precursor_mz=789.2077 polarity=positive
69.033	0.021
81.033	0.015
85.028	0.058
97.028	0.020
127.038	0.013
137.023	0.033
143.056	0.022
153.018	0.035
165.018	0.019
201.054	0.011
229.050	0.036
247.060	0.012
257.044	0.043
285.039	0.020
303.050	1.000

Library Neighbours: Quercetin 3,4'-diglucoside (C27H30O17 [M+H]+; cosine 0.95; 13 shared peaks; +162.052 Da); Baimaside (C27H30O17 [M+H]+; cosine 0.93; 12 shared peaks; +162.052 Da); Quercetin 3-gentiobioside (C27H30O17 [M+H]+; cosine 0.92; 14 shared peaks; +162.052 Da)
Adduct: [M+H]+
Formula: C33H40O22
Precursor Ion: C33H41O22+
Fragments: 303.050 C15H11O7+; 257.044 C14H9O5+; 153.018 C7H5O4+; 137.023 C7H5O3+; 85.028 C4H5O2+
Rdbe: 14
Class: Phenylpropanoids and polyketides / Flavonoids
Np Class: Shikimates and Phenylpropanoids / Flavonoids / Flavonols
Smiles: O=c1c(OC2OC(CO)C(O)C(O)C2O)c(-c2ccc(O)c(O)c2)oc2cc(OC3OC(COC4OC(CO)C(O)C(O)C4O)C(O)C(O)C3O)cc(O)c12
Name: Quercetin 3-O-beta-D-glucose-7-O-beta-D-gentiobioside
Reported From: Gleditsia triacanthos
Instrument: Orbitrap ID-X
Collision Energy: NCE 60%
